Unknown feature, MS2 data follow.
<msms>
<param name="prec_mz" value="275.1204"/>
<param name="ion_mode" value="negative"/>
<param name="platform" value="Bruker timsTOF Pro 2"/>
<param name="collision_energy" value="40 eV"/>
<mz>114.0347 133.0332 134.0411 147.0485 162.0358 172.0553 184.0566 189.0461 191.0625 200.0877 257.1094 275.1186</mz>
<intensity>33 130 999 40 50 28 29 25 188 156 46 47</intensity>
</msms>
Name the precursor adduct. [M-H]-
Neutral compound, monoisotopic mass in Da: 276.1274
Parent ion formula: C15H16FN2O2-
What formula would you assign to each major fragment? 257.1094 C15H14FN2O-, 191.0625 C10H8FN2O-, 162.0358 C9H5FNO-, 134.0411 C8H5FN-, 133.0332 C8H4FN-, 114.0347 C8H4N-
Deduce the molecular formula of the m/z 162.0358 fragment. C9H5FNO-
NEUTRAL_LOSSES: H2O (water) to 257.1094
Composition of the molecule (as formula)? C15H17FN2O2
Anyone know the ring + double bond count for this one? 8
Substructure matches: amide; alcohol; benzene ring; indole; aryl fluoride
Compound: 4-fluoro-N-[(1R,2R)-2-hydroxycyclopentyl]-N-methyl-1H-indole-2-carboxamide
Connectivity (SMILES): N(C)(C(=O)c1cc2c(F)cccc2[nH]1)C1CCCC1O
